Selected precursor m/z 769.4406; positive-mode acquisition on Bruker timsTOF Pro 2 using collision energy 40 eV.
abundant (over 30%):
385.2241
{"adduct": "[2M+H]+", "formula": "C21H28N4O3", "fragments": "385.2241 C21H29N4O3+", "name": "[(3S,4R)-4-(1-methyl-1H-pyrazol-4-yl)-1-{3-[(morpholin-4-yl)methyl]benzoyl}pyrrolidin-3-yl]methanol", "smiles": "Cn1cc(C2CN(C(=O)c3cccc(CN4CCOCC4)c3)CC2CO)cn1"}
